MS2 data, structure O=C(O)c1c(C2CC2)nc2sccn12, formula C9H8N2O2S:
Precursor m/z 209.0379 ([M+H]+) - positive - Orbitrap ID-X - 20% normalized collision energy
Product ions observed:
over 30% at m/z 209.0379.
5 to 30% at m/z 191.0274 / 163.0326.
up to 5% at m/z 181.0068.
